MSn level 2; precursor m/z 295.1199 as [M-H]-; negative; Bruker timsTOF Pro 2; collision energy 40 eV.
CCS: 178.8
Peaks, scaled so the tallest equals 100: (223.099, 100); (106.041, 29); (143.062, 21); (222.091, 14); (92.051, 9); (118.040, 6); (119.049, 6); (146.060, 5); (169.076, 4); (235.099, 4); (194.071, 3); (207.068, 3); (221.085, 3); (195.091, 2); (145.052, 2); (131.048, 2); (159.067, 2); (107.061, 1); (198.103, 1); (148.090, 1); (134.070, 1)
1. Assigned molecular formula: C16H16N4O2
2. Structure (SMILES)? CCn1ncc(-c2nn(-c3ccccc3)cc2C(=O)O)c1C
